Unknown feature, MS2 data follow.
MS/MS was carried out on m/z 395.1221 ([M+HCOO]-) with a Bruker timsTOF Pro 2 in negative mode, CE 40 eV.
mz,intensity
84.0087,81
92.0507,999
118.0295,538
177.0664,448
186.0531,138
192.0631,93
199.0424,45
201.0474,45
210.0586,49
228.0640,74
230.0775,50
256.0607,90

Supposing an [M+HCOO]- ion, M works out to 395.1221 - 44.9982 = 350.1239 Da.
87 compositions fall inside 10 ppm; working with C18H17F3N2O2 (-0.9 ppm; RDBE 10).
Product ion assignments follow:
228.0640 C11H9F3NO-, loss of C8H9NO3
192.0631 C11H8F2N-, loss of C8H10FNO4
186.0531 C9H7F3N-, loss of C10H11NO4
177.0664 C9H9N2O2-, loss of C10H9F3O2
118.0295 C7H4NO-, loss of C12H14F3NO3
92.0507 C6H6N-, loss of C13H12F3NO4
84.0087 C3H2NO2-, loss of C16H16F3NO2
Substructures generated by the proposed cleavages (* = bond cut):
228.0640 *N1CC(O)CC1c1cccc(C(F)(F)F)c1
177.0664 *C(O)CN(*)C(=O)Cc1cccnc1
118.0295 *C(=O)Cc1cccnc1
92.0507 *Cc1cccnc1
It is 1-{4-hydroxy-2-[3-(trifluoromethyl)phenyl]pyrrolidin-1-yl}-2-(pyridin-3-yl)ethan-1-one, C18H17F3N2O2; SMILES string O=C(Cc1cccnc1)N1CC(O)CC1c1cccc(C(F)(F)F)c1.
